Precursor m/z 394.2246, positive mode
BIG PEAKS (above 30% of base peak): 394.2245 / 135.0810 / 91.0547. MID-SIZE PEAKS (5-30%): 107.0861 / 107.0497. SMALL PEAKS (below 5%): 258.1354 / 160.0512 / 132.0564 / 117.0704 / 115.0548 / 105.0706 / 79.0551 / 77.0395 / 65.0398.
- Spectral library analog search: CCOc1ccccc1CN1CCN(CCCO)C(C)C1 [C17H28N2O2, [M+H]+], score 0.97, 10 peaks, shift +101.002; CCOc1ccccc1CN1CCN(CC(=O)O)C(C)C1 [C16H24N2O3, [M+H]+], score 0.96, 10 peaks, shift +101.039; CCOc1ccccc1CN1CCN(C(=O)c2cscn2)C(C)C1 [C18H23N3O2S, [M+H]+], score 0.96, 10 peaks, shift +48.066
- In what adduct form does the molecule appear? [M+H]+
- Formula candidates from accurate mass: C22H27N5O2 (+2.2 ppm), C21H32ClN3O2 (-2.5 ppm), C18H32FNO7 (+2.7 ppm); 45 CHNOPSFCl formulas within 10 ppm
- Best-fit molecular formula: C22H27N5O2
- Are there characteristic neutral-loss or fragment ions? 91.0547 = benzyl/tropylium, 77.0395 = phenyl
- double_bond_equivalents: 12
- Identity: 4-[(2-ethoxyphenyl)methyl]-2-methyl-1-{3-methyl-3H-imidazo[4,5-b]pyridine-7-carbonyl}piperazine
- In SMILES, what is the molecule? CCOc1ccccc1CN1CCN(C(=O)c2ccnc3c2ncn3C)C(C)C1
- Which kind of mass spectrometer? Bruker timsTOF Pro 2
- CE: stepped 20/40/60 eV
- CCS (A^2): 189.4
